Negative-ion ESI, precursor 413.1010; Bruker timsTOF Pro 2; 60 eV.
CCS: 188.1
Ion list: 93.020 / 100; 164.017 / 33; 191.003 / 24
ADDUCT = [M-H]-
CANDIDATE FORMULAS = C11H25Cl2FN4O7 (-0.4 ppm), C16H17F3N6O2S (-0.7 ppm), C11H12F6N10O (-4.1 ppm), C23H23ClO3S (+6.4 ppm), C16H26Cl2FN2O3P (+9.8 ppm); 236 CHNOPSFCl formulas within 10 ppm
FORMULA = C16H17F3N6O2S
FRAGMENTS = 191.003 C7H3N4OS-; 164.017 C8H6NOS-
GROUPS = amide, piperidine, pyrrolidine, thiazole, trifluoromethyl
SMILES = O=C(Cc1csc(-c2nnc[nH]2)n1)N1CCC2CN(C(=O)C(F)(F)F)CC2C1
